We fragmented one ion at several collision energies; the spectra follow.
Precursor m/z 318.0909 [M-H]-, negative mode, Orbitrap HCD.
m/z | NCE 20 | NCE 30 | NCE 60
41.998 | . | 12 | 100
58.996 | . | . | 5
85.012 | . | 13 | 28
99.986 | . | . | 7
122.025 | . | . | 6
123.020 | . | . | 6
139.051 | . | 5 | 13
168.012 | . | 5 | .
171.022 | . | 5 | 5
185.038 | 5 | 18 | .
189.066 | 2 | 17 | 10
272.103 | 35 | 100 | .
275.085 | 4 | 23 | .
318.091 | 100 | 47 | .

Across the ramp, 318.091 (C15H16N3O3S-) is the base peak at the low end and 41.998 (CNO-) at the high end.
1. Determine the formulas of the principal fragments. 275.085 C14H15N2O2S-, 272.103 C14H14N3O3-, 189.066 C10H9N2O2-, 185.038 C7H9N2O2S-, 139.051 C6H7N2O2-, 85.012 C4H5S-, 41.998 CNO-
2. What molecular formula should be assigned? C15H17N3O3S
3. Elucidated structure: O=C(CN1C(=O)NC2(CCSC2)C1=O)NCc1ccccc1
